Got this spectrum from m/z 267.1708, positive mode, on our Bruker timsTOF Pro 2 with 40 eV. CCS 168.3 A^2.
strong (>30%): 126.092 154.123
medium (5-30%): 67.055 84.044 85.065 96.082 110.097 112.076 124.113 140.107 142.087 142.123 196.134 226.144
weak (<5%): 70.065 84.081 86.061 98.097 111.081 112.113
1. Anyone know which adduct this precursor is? [M+H]+
2. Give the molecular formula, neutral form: C14H22N2O3
3. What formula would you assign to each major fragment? 154.123 C9H16NO+, 142.123 C8H16NO+, 126.092 C7H12NO+
4. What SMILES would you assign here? N1(C(=O)C2CN(C(C)=O)C2)CCCOC2CCCC21
